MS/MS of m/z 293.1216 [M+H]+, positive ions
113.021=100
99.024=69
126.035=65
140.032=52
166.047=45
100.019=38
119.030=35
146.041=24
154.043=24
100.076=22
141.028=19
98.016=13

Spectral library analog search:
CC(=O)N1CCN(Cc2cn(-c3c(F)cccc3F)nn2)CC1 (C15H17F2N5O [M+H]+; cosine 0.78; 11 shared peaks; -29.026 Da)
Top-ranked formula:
C14H14F2N4O
Which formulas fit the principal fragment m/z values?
113.021 C6H3F2+, 100.076 C5H10NO+
Detected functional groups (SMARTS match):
lactam, benzene ring, aryl fluoride
Molecular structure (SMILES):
O=C1CCCCN1Cc1cn(-c2cccc(F)c2F)nn1
Which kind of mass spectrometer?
Bruker timsTOF Pro 2
Energy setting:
60 eV
CCS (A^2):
163.8
